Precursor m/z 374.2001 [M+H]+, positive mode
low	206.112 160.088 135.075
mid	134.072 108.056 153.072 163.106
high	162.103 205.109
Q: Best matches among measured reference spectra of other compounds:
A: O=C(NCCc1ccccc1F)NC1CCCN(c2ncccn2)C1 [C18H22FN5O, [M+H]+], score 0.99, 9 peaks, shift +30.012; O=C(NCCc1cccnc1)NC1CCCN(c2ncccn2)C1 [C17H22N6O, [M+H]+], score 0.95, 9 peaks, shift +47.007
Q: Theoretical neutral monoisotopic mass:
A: 373.1914
Q: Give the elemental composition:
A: C19H24FN5O2
Q: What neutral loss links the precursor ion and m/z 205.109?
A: C9H12FNO
Q: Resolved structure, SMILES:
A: COc1ccc(CCNC(=O)NC2CCCN(c3ncccn3)C2)cc1F
Q: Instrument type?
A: Bruker timsTOF Pro 2
Q: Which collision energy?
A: 40 eV
